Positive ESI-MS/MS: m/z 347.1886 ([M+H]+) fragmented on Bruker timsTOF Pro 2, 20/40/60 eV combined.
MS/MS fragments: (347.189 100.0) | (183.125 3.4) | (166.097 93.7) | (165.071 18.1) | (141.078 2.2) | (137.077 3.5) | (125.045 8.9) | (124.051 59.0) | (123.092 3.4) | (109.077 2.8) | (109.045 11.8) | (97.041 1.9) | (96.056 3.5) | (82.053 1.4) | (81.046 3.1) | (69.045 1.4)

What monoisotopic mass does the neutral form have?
346.1805
Product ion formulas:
166.097 C8H12N3O+, 165.071 C10H10FO+, 137.077 C9H10F+, 124.051 C5H6N3O+, 109.045 C7H6F+, 96.056 C4H6N3+
Deduce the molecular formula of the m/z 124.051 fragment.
C5H6N3O+
Informative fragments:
109.045 = fluorobenzyl
Formula:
C18H23FN4O2
Give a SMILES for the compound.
CC(C)c1nn(C)cc1NC(=O)NC1CCCOc2cc(F)ccc21
